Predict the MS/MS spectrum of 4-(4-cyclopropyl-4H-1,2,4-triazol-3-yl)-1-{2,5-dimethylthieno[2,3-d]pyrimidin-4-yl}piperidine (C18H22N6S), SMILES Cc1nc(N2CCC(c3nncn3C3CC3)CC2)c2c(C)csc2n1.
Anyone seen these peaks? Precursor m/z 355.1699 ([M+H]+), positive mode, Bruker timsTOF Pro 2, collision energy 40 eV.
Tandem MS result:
1) 138.0372 (int. 22)
2) 151.0983 (int. 26) "C7H11N4+"
3) 163.0329 (int. 11) "C8H7N2S+"
4) 164.0409 (int. 8) "C8H8N2S+"
5) 165.0476 (int. 7) "C8H9N2S+"
6) 176.1187 (int. 36) "C10H14N3+"
7) 179.0515 (int. 13) "C8H9N3S+"
8) 191.0644 (int. 7) "C10H11N2S+"
9) 192.0606 (int. 11) "C9H10N3S+"
10) 204.0595 (int. 11) "C10H10N3S+"
11) 206.0750 (int. 17) "C10H12N3S+"
12) 218.0754 (int. 11) "C11H12N3S+"
13) 244.0906 (int. 32) "C13H14N3S+"
14) 245.0787 (int. 14)
15) 246.1062 (int. 28) "C13H16N3S+"
16) 355.1707 (int. 100) "C18H23N6S+"
